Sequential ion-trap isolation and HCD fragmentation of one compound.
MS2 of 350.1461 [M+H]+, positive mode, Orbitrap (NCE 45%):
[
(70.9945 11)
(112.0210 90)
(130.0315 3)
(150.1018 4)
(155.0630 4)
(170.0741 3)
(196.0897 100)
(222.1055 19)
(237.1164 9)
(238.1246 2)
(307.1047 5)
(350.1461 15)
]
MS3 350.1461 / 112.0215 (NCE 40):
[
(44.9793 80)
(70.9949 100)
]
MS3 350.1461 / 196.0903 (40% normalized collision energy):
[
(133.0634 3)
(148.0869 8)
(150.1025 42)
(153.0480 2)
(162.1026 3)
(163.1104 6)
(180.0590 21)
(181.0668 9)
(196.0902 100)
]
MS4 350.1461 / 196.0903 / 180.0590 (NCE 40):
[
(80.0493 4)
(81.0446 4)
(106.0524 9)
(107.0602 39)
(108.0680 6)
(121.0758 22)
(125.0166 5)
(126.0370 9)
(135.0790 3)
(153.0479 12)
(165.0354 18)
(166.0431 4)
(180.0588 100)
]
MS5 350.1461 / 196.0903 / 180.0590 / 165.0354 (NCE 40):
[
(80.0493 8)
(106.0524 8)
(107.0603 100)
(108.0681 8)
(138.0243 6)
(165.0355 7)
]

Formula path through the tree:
C16H24N5S2+, minus C11H18N4S gives C5H6NS+
C16H24N5S2+, minus C7H10N2S gives C9H14N3S+, minus CH4 gives C8H10N3S+, minus CH3 gives C7H7N3S+
Best-fit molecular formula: C16H23N5S2
SMILES: CCc1cc(N2CCN(Cc3csc(C)n3)CC2)nc(SC)n1
